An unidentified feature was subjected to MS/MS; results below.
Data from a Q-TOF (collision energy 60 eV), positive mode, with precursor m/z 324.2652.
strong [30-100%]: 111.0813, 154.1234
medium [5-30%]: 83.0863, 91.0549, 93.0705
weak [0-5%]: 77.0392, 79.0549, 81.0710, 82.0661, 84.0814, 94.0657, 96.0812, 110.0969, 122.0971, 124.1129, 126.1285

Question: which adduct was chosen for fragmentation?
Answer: [M+H]+
Question: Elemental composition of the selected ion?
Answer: C18H34N3O2+
Question: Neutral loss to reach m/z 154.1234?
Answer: C9H18N2O
Question: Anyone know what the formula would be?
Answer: C18H33N3O2
Question: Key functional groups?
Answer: amide, tertiary amine, piperidine, pyrrolidine
Question: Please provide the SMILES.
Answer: CC(C)N1CCC(NC(=O)CN2CCC3(CCCOC3)C2)CC1
Question: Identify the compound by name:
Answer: 2-{7-oxa-2-azaspiro[4.5]decan-2-yl}-N-[1-(propan-2-yl)piperidin-4-yl]acetamide
